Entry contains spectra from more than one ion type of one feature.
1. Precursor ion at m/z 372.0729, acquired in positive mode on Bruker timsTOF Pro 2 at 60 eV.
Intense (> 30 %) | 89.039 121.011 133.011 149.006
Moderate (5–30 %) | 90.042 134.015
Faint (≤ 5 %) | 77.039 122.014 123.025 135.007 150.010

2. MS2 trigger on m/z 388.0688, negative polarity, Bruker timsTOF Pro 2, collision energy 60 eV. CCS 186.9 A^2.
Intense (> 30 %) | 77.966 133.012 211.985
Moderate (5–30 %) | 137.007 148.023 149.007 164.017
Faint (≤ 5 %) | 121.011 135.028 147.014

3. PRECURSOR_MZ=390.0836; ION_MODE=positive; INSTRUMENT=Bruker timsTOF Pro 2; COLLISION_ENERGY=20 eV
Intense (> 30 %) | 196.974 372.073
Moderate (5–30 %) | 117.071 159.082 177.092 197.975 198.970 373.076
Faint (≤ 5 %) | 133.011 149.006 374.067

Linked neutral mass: 389.0762 from 372.0729 as [M+H-H2O]+, 389.0761 from 388.0688 as [M-H]-, 389.0763 from 390.0836 as [M+H]+
FORMULA	C19H19NO4S2
FRAGMENTS	from the [M+H-H2O]+ precursor, 133.011 C8H5S+; 89.039 C7H5+
SMILES	O=C(O)CCC(Cc1ccccc1)NS(=O)(=O)c1csc2ccccc12
